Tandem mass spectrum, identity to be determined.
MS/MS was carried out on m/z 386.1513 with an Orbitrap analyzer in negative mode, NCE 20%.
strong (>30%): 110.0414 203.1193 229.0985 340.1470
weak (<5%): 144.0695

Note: [M+HCOO]- assumed; M = 386.1513 - 44.9982 = 341.1531 Da.
My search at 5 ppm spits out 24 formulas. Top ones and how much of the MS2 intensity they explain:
C14H21ClFN7 0.0 ppm, 100%
C9H18F3N9O2 -1.3 ppm, 100%
C19H20FN3O2 -2.5 ppm, 100%
C12H20FN9S -4.5 ppm, 100%
Fragment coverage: C19H20FN3O2 equals C14H21ClFN7. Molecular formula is C19H20FN3O2 (-2.5 ppm, RDBE 11).
Major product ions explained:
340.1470 C19H19FN3O2-, loss of formic acid from the adduct (CH2O2)
229.0985 C13H13N2O2-, loss of C7H8FNO2
203.1193 C12H15N2O-, loss of C8H6FNO3
110.0414 C6H5FN-, loss of C14H16N2O4
For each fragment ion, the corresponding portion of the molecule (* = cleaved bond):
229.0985 *C(=O)Nc1ccc2c(c1)CN(C(=O)CC)CC2
203.1193 *Nc1ccc2c(c1)CN(C(=O)CC)CC2
110.0414 *Nc1ccccc1F
The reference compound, O=C(Nc1ccc2c(c1)CN(C(=O)CC)CC2)Nc1ccccc1F, has the formula C19H20FN3O2.
